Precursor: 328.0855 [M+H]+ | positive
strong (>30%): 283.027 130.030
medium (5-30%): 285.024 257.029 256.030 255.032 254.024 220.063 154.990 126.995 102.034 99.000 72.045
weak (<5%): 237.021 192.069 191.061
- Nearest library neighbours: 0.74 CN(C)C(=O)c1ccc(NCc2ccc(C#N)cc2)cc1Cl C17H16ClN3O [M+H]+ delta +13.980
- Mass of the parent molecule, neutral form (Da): 327.0775
- Neutral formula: C17H14ClN3O2
- Annotated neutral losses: C2H7N (dimethylamine or ethylamine) to 283.027
- Annotation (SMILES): Clc1ccc(NC(=O)c2cccc(C#N)c2)cc1C(=O)N(C)C
- Which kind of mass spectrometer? Bruker timsTOF Pro 2
- CE: 40 eV
- CCS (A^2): 184.6
